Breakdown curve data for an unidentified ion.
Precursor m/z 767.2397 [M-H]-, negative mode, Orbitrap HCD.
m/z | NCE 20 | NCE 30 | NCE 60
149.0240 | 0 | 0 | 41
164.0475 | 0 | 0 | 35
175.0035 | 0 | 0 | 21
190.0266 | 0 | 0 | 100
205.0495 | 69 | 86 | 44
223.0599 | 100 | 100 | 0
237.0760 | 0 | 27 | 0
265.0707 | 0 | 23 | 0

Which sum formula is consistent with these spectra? C35H44O19
Biosynthetic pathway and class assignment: Shikimates and Phenylpropanoids / Lignans
What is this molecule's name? Tenuifoliside C
Proposed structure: COc1cc(C=CC(=O)OCC2OC(OC3(CO)OC(CO)C(O)C3OC(=O)C=Cc3cc(OC)c(OC)c(OC)c3)C(O)C(O)C2O)cc(OC)c1O
Occurrence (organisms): Polygala tenuifolia, Polygala sibirica, Polygala glomerata, among others
